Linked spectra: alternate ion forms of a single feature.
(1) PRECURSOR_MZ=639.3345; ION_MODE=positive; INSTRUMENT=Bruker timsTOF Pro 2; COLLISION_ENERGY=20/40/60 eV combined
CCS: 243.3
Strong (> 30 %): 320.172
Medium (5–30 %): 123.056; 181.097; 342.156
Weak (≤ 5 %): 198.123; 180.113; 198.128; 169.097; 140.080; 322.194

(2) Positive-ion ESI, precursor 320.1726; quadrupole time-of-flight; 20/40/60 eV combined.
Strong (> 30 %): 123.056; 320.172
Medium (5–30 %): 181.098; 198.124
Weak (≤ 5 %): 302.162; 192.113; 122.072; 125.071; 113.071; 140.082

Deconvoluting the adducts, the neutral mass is 319.1636 from 639.3345 as [2M+H]+, 319.1653 from 320.1726 as [M+H]+.
Question: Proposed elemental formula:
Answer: C15H21N5O3
Question: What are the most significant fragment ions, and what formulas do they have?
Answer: from the [2M+H]+ precursor, 320.172 C15H22N5O3+, 181.097 C9H13N2O2+, 123.056 C6H7N2O+
Question: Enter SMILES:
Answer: CCn1cc(OC2COCC2NC(=O)c2n[nH]c(C)c2C)cn1
